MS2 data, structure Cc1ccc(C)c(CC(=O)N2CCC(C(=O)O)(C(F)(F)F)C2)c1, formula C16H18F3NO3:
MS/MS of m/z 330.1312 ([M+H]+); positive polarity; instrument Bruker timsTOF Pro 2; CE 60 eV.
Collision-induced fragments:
**s, >30%** 91.0548; 119.0863
**m, 5-30%** 77.0395; 103.0548; 104.0625; 115.0548; 117.0705; 146.0421
CCS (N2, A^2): 171.5
